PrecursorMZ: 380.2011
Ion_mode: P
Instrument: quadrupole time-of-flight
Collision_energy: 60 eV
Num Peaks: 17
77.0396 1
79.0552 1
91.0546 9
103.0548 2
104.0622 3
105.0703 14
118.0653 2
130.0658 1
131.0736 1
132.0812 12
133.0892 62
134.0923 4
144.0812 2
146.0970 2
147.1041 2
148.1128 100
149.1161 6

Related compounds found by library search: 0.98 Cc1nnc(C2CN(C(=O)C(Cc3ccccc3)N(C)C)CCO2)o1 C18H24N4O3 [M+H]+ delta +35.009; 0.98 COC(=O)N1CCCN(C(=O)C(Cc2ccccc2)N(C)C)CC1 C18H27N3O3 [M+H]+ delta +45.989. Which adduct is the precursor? [M+H]+. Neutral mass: 379.1930. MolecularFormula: C19H29N3O3S. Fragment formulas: 148.1128 C10H14N+; 133.0892 C9H11N+; 105.0703 C8H9+. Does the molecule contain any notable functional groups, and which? amide, tertiary amine, sulfonamide, benzene ring, piperidine. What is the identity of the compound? N-[1-(cyclopropanesulfonyl)piperidin-4-yl]-2-(dimethylamino)-3-phenylpropanamide. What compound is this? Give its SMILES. CN(C)C(Cc1ccccc1)C(=O)NC1CCN(S(=O)(=O)C2CC2)CC1.
